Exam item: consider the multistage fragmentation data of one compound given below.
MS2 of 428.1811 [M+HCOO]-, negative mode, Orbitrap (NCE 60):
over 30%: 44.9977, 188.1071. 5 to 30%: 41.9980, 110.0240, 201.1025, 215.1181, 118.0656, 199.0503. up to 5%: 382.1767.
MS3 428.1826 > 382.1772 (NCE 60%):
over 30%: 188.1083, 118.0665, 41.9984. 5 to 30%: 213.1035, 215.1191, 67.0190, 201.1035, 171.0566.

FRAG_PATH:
C22H26N3O6- -(CH2O2)-> C21H24N3O4-
Formula	C21H25N3O4
Smiles	CCCC(=O)Nc1ccc2c(c1)CN(C(=O)c1ccco1)C(C(=O)N(C)C)C2
Name	7-BUTANAMIDO-2-(FURAN-2-CARBONYL)-N,N-DIMETHYL-1,2,3,4-TETRAHYDROISOQUINOLINE-3-CARBOXAMIDE
